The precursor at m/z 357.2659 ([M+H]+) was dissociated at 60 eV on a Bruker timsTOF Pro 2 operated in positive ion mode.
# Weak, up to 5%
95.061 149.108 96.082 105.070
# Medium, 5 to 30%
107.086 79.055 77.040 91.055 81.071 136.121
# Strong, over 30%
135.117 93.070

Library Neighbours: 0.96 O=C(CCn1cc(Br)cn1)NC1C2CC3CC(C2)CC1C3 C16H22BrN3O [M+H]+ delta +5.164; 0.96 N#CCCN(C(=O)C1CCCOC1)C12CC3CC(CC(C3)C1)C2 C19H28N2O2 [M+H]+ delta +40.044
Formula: C21H32N4O
Fragments: 149.108 C9H13N2+; 135.117 C10H15+; 107.086 C8H11+; 95.061 C5H7N2+; 93.070 C7H9+; 81.071 C6H9+; 79.055 C6H7+; 77.040 C6H5+
Smiles: Cn1nccc1C1CCCCN1CC(=O)NC1C2CC3CC(C2)CC1C3
Name: N-(adamantan-2-yl)-2-[2-(1-methyl-1H-pyrazol-5-yl)piperidin-1-yl]acetamide
